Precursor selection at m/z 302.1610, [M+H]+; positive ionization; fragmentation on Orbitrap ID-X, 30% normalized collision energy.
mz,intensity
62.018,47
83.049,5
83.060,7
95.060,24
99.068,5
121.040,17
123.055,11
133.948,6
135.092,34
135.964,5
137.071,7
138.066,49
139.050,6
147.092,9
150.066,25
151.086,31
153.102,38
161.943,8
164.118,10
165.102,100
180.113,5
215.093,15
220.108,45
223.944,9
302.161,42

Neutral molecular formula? C15H19N5O2. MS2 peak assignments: 220.108 C11H14N3O2+; 165.102 C9H13N2O+; 153.102 C8H13N2O+; 151.086 C8H11N2O+; 150.066 C7H8N3O+; 138.066 C6H8N3O+; 135.092 C8H11N2+; 95.060 C5H7N2+. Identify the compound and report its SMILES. Cc1nnccc1C(=O)NCC1(c2cnn(C)c2)CCCO1.
